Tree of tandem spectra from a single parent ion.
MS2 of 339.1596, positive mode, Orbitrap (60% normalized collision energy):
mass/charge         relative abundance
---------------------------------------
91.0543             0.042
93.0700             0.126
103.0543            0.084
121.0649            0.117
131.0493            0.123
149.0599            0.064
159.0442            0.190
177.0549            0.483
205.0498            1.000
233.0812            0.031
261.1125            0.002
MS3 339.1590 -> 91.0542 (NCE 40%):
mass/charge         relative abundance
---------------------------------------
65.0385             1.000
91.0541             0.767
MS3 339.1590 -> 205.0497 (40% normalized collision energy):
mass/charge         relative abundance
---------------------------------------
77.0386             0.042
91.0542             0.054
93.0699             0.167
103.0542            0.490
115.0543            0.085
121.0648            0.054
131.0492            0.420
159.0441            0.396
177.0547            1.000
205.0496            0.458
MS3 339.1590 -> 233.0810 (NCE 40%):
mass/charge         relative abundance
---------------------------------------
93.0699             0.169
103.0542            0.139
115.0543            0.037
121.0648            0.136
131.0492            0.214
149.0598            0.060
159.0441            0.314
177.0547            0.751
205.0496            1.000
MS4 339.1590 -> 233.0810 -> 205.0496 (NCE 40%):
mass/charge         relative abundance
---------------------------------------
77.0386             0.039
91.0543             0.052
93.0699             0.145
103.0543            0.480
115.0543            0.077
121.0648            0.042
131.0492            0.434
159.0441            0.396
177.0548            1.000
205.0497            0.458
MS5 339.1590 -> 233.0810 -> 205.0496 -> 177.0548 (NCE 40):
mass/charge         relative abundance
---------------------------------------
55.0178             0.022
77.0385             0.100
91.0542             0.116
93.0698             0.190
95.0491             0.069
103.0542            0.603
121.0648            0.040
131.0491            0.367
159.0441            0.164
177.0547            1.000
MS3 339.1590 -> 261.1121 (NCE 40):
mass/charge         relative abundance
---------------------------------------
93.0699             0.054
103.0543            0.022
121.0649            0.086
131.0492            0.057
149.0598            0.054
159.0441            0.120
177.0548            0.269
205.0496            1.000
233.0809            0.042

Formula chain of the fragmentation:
C21H23O4+ -(C14H16O4)-> C7H7+
C21H23O4+ -(C8H10)-> C13H13O4+ -(C2H4)-> C11H9O4+ -(CO)-> C10H9O3+
C21H23O4+ -(C6H6)-> C15H17O4+
- Which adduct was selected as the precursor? [M+H]+
- Give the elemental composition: C21H22O4
- Compound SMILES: CCOc1ccc2c(C)c(Cc3ccccc3)c(=O)oc2c1OCC
